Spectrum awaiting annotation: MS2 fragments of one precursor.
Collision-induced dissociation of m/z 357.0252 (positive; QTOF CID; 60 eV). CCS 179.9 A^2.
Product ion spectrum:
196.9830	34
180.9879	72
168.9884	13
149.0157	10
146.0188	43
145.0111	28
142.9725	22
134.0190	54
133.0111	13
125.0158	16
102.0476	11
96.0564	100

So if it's [M+H]+, the molecule itself is 357.0252 - 1.0073 = 356.0179 Da.
Mass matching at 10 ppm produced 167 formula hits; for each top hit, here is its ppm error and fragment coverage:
C9H6F2N10S2 -2.0 ppm, 100%
C11H9F5N4S2 -2.7 ppm, 100%
C13H13ClN4O2S2 +3.0 ppm, 100%
Equal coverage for C13H13ClN4O2S2 and C9H6F2N10S2 in the MS/MS; the formula we report is C13H13ClN4O2S2 (+3.0 ppm, RDBE 9).
My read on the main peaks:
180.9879 C9H6ClS+, loss of C4H8N4O2S
146.0188 C9H6S+, loss of C4H8ClN4O2S
145.0111 C9H5S+, loss of C4H9ClN4O2S
133.0111 C8H5S+, loss of C5H9ClN4O2S
125.0158 C7H6Cl+, loss of C6H8N4O2S2; chlorobenzyl
96.0564 C4H6N3+, loss of C9H8ClNO2S2
Portions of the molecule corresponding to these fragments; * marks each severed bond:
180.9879 *c1c(C)sc2ccc(Cl)cc12
146.0188 *c1ccc2sc(C)c(*)c2c1
145.0111 *c1ccc2sc(C)c(*)c2c1
96.0564 *C(C)c1nc[nH]n1
Correct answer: Cc1sc2ccc(Cl)cc2c1S(=O)(=O)NC(C)c1nc[nH]n1 with formula C13H13ClN4O2S2
